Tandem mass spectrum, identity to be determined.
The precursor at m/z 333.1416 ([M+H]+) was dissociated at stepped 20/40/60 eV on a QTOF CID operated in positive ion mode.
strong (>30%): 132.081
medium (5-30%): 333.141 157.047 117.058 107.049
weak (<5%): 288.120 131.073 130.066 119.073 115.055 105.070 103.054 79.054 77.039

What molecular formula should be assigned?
C18H18F2N2O2
What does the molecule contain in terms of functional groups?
amide; aniline nitrogen; benzene ring
In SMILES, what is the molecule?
O=C(CN1CCc2ccccc21)NCc1ccc(OC(F)F)cc1
